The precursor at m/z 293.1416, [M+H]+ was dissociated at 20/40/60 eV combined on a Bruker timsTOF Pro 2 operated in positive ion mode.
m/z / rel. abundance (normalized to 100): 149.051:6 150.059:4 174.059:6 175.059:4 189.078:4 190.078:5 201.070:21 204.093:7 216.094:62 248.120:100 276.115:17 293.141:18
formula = C14H17FN4O2
smiles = c12cccc(F)c1nc(N1CC(OC)CC1C(N)=O)n2C
